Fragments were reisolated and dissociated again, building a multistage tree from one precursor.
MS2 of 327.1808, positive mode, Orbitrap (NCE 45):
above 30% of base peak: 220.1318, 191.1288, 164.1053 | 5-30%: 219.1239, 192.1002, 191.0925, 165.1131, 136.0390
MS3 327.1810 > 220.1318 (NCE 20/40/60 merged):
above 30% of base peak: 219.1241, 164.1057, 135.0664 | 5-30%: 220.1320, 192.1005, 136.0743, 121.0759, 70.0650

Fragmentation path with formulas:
C18H23N4O2+ -(C7H7O)-> C11H16N4O+
{"adduct": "[M+H]+", "formula": "C18H22N4O2", "smiles": "CCc1nc(C#N)c(NCC(c2ccccc2)N2CCOCC2)o1"}
